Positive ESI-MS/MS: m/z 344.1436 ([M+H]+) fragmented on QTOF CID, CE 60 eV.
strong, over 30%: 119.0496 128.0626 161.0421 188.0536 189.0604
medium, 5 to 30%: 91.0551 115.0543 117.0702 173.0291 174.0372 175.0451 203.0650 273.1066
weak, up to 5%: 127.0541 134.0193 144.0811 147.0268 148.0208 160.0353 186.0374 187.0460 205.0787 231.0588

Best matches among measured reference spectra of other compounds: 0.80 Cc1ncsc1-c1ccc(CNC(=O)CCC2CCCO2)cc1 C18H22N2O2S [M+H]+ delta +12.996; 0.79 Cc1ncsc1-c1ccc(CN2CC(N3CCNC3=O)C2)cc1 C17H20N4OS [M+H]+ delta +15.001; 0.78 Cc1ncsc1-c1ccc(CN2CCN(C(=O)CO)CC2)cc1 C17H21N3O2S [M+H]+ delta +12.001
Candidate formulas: C18H21N3O2S (+2.6 ppm), C15H25ClF3NS (+4.3 ppm), C15H25N3O2S2 (-7.3 ppm), C10H20ClF2N7O2 (+8.2 ppm); 60 CHNOPSFCl formulas within 10 ppm
Suggest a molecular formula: C18H21N3O2S
PRECURSOR_FORMULA: C18H22N3O2S+
Determine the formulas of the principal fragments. 189.0604 C11H11NS+, 188.0536 C11H10NS+, 119.0496 C8H7O+
Which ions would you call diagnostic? 91.0551 = benzyl/tropylium
Degree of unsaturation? 10
Which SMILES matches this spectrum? Cc1ncsc1-c1ccc(CNC(=O)C2(C)CCC(=O)NC2)cc1
